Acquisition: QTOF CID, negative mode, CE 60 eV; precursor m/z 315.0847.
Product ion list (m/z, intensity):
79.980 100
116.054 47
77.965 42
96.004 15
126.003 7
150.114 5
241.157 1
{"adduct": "[M-H]-", "candidate_formulas": "C13H20N2O3S2 (+1.4 ppm), C8H21ClN6OS2 (+4.1 ppm), C13H15ClF2N4O (+5.5 ppm), C13H20F4S2 (-7.2 ppm), C9H22ClN4O2PS (+9.5 ppm); 63 CHNOPSFCl formulas within 10 ppm", "formula": "C13H20N2O3S2", "fragments": "96.004 C5H4S-; 79.980 H2NO2S-; 77.965 NO2S-", "rdbe": "5", "groups": "amide; sulfonamide; thiophene", "smiles": "Cc1sc(C(=O)N(CC(C)C)C2CC2)cc1S(N)(=O)=O"}
